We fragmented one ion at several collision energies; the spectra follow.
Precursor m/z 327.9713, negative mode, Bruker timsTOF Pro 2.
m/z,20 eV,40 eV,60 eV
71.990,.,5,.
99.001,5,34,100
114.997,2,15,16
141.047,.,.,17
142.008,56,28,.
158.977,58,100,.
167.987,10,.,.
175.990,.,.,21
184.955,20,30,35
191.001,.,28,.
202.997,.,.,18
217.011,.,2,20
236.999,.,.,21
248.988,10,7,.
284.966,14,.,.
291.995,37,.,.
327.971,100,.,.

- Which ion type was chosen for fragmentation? [M-H]-
- Fragment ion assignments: 291.995 C12H7ClN3O2S-; 284.966 C11H7Cl2N2OS-; 184.955 C8H3Cl2O-; 167.987 C5H2N3O2S-; 158.977 C7H5Cl2-; 142.008 C4H4N3OS-
- Formula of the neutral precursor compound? C12H9Cl2N3O2S
- Resolved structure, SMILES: NC(=O)c1csc(NC(=O)Cc2cccc(Cl)c2Cl)n1
